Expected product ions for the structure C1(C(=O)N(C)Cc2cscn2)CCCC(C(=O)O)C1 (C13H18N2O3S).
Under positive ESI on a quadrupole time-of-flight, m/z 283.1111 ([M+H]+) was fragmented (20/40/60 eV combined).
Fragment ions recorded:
dominant (30-100%): 81.0712 [C6H9+],98.0071 [C4H4NS+],129.0491 [C5H9N2S+],265.1011 [C13H17N2O2S+]
intermediate (5-30%): 70.9965,79.0556 [C6H7+],109.0659 [C7H9O+],127.0764 [C7H11O2+],155.0712 [C8H11O3+],283.1117 [C13H19N2O3S+]
minor (0-5%): 77.0400 [C6H5+]
Ion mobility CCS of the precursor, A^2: 160.6
